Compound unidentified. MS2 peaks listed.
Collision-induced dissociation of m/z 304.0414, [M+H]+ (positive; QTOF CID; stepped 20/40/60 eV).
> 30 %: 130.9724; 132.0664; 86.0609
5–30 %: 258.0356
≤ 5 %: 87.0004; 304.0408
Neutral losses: CH2O2 (formic acid (or H2O + CO)) to 258.0356. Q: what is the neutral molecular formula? C12H14ClNO4S. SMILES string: O=C(O)C1COCCN1C(=O)CCc1ccc(Cl)s1.
